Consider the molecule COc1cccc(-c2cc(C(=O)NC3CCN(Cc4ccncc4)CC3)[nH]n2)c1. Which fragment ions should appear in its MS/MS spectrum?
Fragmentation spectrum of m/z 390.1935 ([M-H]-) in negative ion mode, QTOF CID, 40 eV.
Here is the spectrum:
picco 102.0344: 3
picco 118.0295: 18
picco 143.0253: 24
picco 157.0406: 3
picco 158.0488: 66
picco 173.0728: 100
picco 375.1687: 13
picco 390.1957: 25
CCS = 215.3
